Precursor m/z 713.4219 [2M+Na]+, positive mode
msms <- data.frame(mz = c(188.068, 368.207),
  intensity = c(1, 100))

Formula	C18H27N5O2
Fragments	368.207 C18H27N5NaO2+
Instrument	Bruker timsTOF Pro 2
Collision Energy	60 eV
Ccs	263.5
